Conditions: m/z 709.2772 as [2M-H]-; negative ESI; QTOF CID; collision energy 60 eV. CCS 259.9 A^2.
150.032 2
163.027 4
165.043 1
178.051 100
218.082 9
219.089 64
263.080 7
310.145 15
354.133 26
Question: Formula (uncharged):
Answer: C20H21NO5
Question: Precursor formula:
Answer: C40H41N2O10-
Question: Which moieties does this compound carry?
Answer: carboxylic acid; amide; methoxy; benzene ring; pyrrolidine
Question: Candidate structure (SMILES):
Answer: COc1cc(C(=O)N2CCC(C(=O)O)C2)ccc1OCc1ccccc1
